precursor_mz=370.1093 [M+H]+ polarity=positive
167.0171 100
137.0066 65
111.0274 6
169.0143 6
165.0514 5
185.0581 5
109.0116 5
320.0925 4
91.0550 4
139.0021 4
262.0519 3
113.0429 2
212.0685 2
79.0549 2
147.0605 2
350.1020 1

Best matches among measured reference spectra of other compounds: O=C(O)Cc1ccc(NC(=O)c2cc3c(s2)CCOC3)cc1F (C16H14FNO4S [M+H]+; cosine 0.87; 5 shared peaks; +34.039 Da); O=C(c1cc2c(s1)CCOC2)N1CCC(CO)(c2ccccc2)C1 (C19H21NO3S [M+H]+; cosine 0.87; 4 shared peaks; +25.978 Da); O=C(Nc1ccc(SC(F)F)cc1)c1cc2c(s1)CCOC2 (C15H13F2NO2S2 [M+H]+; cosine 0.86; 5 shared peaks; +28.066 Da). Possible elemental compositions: C18H18F3NO2S (+2.7 ppm), C12H20FN3O7S (+3.9 ppm), C14H17FN5O4P (+4.9 ppm), C11H19F4NO8 (-7.2 ppm); 119 CHNOPSFCl formulas within 10 ppm. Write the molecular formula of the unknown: C18H18F3NO2S. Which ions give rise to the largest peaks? 262.0519 C11H11F3NOS+, 185.0581 C10H8F3+, 167.0171 C8H7O2S+, 165.0514 C10H7F2+. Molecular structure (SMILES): O=C(NC(CCc1ccccc1)C(F)(F)F)c1cc2c(s1)CCOC2. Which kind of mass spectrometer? Bruker timsTOF Pro 2. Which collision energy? 40 eV. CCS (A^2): 176.8.
